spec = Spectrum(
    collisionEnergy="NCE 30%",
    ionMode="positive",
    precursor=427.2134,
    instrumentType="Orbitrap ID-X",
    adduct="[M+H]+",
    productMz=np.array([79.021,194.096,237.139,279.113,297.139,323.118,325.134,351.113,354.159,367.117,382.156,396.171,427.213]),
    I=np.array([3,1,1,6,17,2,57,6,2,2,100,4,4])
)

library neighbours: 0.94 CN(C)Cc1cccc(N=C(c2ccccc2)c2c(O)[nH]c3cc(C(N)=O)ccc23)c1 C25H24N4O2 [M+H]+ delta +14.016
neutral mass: 426.2056
formula: C26H26N4O2
neutral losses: C2H7N (dimethylamine or ethylamine) to 382.156
class: Indoles and derivatives / Indolecarboxylic acids and derivatives
name: MEK inhibitor
smiles: CNC(=O)c1ccc2c(C(=Nc3cccc(CN(C)C)c3)c3ccccc3)c(O)[nH]c2c1
